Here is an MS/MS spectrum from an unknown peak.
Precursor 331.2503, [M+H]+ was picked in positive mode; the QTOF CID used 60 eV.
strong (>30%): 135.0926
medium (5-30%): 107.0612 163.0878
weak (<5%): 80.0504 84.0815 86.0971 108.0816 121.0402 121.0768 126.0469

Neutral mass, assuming [M+H]+: 331.2503 - 1.0073 = 330.2430 Da.
At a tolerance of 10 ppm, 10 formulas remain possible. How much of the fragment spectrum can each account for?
C16H31FN4O2 -0.2 ppm, 5%
C17H35N2O2P -1.8 ppm, 5%
C19H30N4O +3.2 ppm, 99%
C16H34N4OS -7.0 ppm, 5%
C12H27FN10 +7.9 ppm, 83%
No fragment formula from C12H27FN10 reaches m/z 163.0878, yet C19H30N4O explains it as C9H11N2O+.
With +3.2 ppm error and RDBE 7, C19H30N4O fits the fragments better than the alternatives.
Main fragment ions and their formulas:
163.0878 C9H11N2O+, loss of C10H20N2
135.0926 C8H11N2+, loss of C11H20N2O
107.0612 C6H7N2+, loss of C13H24N2O
Identified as C1CN(C(=O)Cc2cnn3c2CCCC3)CCC1N1CCCCC1 (molecular formula C19H30N4O).
